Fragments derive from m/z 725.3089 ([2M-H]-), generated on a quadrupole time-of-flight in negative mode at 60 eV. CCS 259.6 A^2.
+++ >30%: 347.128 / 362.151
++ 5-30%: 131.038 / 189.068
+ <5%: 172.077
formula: C21H21N3O3
precursor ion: C42H41N6O6-
smiles: COc1ccc2cc(C(=O)NC(C)c3ccc4c(c3)CCC(=O)N4)[nH]c2c1
